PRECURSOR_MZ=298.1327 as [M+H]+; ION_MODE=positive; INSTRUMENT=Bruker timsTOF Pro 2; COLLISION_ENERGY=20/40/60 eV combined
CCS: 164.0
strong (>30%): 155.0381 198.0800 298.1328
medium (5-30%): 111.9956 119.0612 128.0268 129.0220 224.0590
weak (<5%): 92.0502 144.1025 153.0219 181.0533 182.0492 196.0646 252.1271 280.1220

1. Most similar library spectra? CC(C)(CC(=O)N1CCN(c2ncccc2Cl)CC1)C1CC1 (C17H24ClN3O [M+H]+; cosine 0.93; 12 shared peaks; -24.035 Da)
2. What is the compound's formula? C14H20ClN3O2
3. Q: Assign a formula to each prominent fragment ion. 224.0590 C10H11ClN3O+, 198.0800 C9H13ClN3+, 181.0533 C9H10ClN2+, 155.0381 C7H8ClN2+, 153.0219 C7H6ClN2+, 129.0220 C5H6ClN2+, 119.0612 C7H7N2+, 111.9956 C5H3ClN+
4. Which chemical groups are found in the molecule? amide; alcohol; pyridine; piperazine; aryl chloride
5. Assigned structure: OC(C(=O)N1CCN(c2ncccc2Cl)CC1)C(C)C
